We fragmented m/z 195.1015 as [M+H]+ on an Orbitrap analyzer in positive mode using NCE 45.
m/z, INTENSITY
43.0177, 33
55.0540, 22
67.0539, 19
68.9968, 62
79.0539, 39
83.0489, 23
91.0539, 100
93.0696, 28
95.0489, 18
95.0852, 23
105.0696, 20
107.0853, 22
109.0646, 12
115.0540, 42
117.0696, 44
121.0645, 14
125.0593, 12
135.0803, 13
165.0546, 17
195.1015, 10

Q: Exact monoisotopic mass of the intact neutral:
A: 194.0943
Q: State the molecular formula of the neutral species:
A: C11H14O3
Q: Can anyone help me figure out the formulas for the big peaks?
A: 117.0696 C9H9+; 115.0540 C9H7+; 93.0696 C7H9+; 91.0539 C7H7+; 83.0489 C5H7O+
Q: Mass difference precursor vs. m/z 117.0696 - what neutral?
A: C2H6O3
Q: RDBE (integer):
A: 5
Q: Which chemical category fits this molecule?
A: Pyranones and derivatives
Q: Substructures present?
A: methoxy
Q: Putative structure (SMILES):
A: CCC=Cc1c(OC)cc(=O)oc1C
Q: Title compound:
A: 5-[(E)-but-1-enyl]-4-methoxy-6-methylpyran-2-one
